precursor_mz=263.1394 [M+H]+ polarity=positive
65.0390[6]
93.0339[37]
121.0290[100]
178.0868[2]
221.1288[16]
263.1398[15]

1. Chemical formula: C14H18N2O3
2. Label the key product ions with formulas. 221.1288 C12H17N2O2+; 121.0290 C7H5O2+; 93.0339 C6H5O+
3. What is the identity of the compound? 1-[4-(3-hydroxybenzoyl)-1,4-diazepan-1-yl]ethan-1-one
4. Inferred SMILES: CC(=O)N1CCCN(C(=O)c2cccc(O)c2)CC1
5. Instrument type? Bruker timsTOF Pro 2
6. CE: stepped 20/40/60 eV
7. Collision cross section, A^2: 156.7
